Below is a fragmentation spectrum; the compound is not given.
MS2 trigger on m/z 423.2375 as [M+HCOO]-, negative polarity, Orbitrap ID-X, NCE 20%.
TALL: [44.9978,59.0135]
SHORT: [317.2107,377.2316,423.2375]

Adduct [M+HCOO]- -> M = 423.2375 - 44.9982 = 378.2393 Da
13 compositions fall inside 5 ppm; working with C22H34O5 (-3.5 ppm; RDBE 6).
Interpretation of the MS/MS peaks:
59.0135 C2H3O2-, loss of C21H32O5; acetate or sugar cross-ring ion
44.9978 CHO2-, loss of C22H34O5
Fragments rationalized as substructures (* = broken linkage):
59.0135 *OC(C)=O
So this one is vitexilactone, C22H34O5, with SMILES CC(=O)OC1CC(C)C(O)(CCC2=CC(=O)OC2)C2(C)CCCC(C)(C)C12.
NPClassifier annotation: Terpenoids > Diterpenoids > Labdane diterpenoids
Most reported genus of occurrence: Vitex
